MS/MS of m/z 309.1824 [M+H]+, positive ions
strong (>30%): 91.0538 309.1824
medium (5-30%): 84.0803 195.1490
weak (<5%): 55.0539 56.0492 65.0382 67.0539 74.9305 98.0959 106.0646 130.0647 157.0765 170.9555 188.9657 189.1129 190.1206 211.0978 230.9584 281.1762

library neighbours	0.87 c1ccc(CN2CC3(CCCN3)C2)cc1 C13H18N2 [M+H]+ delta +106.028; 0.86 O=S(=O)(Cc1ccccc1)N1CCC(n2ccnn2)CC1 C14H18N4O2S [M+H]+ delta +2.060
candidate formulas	C14H29O5P (-0.4 ppm), C17H20N6 (+0.6 ppm), C15H29ClO4 (-1.0 ppm); 12 CHNOPSFCl formulas within 5 ppm
formula	C17H20N6
smiles	CC1CCN(c2ncnc3c2nnn3Cc2ccccc2)CC1
name	3H-[1,2,3]Triazolo[4,5-d]pyrimidine, 7-(4-methyl-1-piperidinyl)-3-(phenylmethyl)-
instrument	Orbitrap ID-X
collision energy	NCE 20/45/60 merged
